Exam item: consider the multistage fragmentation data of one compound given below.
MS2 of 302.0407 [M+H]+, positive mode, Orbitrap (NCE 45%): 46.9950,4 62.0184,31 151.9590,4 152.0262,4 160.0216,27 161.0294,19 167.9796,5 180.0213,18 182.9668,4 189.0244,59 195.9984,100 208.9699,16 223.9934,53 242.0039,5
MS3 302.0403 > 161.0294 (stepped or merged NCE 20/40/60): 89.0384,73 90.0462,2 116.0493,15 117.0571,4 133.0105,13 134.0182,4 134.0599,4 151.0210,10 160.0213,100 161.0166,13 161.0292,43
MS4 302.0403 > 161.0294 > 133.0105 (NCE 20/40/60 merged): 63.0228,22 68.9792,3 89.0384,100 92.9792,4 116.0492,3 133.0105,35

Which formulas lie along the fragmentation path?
C16H13ClNOS+ -(C7H6ClO)-> C9H7NS+ -(CH2N)-> C8H5S+
1. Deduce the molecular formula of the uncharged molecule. C16H12ClNOS
2. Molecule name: 4-chloro-1-methyl-3-(phenylsulfanyl)-2(1H)-quinolinone
3. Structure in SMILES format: Cn1c(=O)c(Sc2ccccc2)c(Cl)c2ccccc21
